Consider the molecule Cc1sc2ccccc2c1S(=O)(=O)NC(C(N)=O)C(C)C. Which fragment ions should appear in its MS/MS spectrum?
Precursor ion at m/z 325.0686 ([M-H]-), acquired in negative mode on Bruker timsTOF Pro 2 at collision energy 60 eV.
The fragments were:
- dominant [above 30% of base peak]: 147.028 [C9H7S-]
- intermediate [5-30%]: 63.963 [O2S-] / 146.021 [C9H6S-]
- minor [below 5%]: 77.966 [NO2S-] / 78.973 [HNO2S-]
CCS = 168.8
